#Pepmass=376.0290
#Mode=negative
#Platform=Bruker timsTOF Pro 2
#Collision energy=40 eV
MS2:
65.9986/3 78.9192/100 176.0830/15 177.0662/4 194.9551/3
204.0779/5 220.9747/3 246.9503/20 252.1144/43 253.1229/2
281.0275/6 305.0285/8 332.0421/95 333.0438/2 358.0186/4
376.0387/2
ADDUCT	[M-H]-
NEUTRAL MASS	377.0375
PRECURSOR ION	C16H15BrN3O3-
FRAGMENTS	332.0421 C15H15BrN3O-; 252.1144 C15H14N3O-; 246.9503 C10H4BrN2O-; 176.0830 C9H10N3O-; 78.9192 Br-
NEUTRAL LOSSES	CO2 (carbon dioxide) to 332.0421
DIAGNOSTIC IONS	78.9192 = bromide
FORMULA	C16H16BrN3O3
RDBE	10
GROUPS	carboxylic acid; amide; benzene ring; piperidine; imidazole; aryl bromide
NAME	(2R)-1-[1-(4-bromophenyl)-1H-imidazole-4-carbonyl]piperidine-2-carboxylic acid
SMILES	c1cc(Br)ccc1-n1cnc(C(=O)N2CCCCC2C(=O)O)c1
